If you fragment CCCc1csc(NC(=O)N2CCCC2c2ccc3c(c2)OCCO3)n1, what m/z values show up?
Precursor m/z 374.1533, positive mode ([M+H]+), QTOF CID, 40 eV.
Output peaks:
above 30% of base peak | 143.0642 [C6H11N2S+] 169.0434 [C7H9N2OS+] 189.0914 [C12H13O2+]
5-30% | 114.0251 [C4H6N2S+] 163.0393 174.0679
below 5% | 117.0703 [C9H9+] 133.0651 [C9H9O+] 145.0649 [C10H9O+] 149.0601 [C9H9O2+] 206.1182 [C12H16NO2+] 232.0974 [C13H14NO3+]
Ion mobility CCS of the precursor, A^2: 190.2
